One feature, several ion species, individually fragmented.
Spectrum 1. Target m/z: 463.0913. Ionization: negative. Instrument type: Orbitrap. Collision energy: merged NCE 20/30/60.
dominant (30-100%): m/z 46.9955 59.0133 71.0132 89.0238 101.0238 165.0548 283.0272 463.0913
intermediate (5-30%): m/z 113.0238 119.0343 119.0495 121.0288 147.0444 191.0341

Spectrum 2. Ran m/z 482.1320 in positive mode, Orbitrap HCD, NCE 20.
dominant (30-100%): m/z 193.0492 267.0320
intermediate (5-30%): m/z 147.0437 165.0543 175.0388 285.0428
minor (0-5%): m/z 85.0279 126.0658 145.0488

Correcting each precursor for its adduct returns 464.0986 from 463.0913 as [M-H]-; 464.0982 from 482.1320 as [M+NH4]+.
FORMULA	C18H24O12S
FRAGMENTS	from the [M-H]- precursor, 283.0272 C12H11O6S-; 165.0548 C9H9O3-; 89.0238 C3H5O3-; 71.0132 C3H3O2-; 59.0133 C2H3O2-
NP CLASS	Terpenoids; Monoterpenoids; Iridoids monoterpenoids
SMILES	CSC(=O)OCC1=CC(O)C2C(C(=O)O)=COC(OC3OC(CO)C(O)C(O)C3O)C12
NAME	paederosidic acid
MAIN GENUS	Paederia
